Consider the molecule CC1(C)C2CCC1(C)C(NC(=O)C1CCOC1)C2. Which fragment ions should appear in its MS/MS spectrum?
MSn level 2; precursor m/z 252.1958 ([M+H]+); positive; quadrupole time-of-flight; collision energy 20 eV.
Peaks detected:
252.1962:1000 <C15H26NO2+>, 116.0714:484 <C5H10NO2+>,
137.1333:431 <C10H17+>, 81.0702:277 <C6H9+>,
99.0447:114 <C5H7O2+>, 95.0862:34 <C7H11+>,
154.1597:22 <C10H20N+>
Ion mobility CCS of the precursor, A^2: 159.6
